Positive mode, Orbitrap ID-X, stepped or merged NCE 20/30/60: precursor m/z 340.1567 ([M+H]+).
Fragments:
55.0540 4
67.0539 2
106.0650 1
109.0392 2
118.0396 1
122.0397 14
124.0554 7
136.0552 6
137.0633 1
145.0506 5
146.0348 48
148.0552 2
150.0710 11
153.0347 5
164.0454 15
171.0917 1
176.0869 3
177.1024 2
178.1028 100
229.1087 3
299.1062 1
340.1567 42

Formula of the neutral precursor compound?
C18H18FN5O
Determine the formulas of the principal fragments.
178.1028 C11H13FN+, 146.0348 C7H4N3O+, 122.0397 C7H5FN+
Give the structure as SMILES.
O=C(NC1CCCN(c2ccccc2F)C1)c1cnn2cccnc12
